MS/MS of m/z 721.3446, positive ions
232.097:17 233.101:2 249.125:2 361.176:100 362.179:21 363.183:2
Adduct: [2M+H]+
Formula: C19H24N2O5
Fragments: 361.176 C19H25N2O5+, 232.097 C13H14NO3+
Smiles: O=C(O)C1CCN(C(=O)c2ccc(NC(=O)C3CCCOC3)cc2)CC1
Instrument: Bruker timsTOF Pro 2
Collision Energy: 40 eV
Ccs: 261.0
